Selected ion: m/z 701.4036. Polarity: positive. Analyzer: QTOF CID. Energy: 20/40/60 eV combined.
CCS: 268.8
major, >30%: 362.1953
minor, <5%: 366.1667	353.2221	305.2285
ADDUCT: [2M+Na]+
FORMULA: C19H25N5O
FRAGMENTS: 362.1953 C19H25N5NaO+
